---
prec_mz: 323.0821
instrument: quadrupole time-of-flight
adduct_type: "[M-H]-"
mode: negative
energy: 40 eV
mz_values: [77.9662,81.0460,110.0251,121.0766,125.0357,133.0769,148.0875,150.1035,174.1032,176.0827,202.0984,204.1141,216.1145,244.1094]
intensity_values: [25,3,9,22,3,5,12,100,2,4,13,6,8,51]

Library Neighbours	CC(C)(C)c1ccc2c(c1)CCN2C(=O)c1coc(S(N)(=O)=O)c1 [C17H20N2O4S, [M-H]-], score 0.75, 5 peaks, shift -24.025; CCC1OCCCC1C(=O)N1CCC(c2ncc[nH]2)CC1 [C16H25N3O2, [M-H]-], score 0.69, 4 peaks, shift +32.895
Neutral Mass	324.0892
Formula	C13H16N4O4S
Fragments	244.1094 C13H14N3O2-, 150.1035 C8H12N3-, 77.9662 NO2S-
Smiles	NS(=O)(=O)c1cc(C(=O)N2CCCC(c3ccn[nH]3)C2)co1
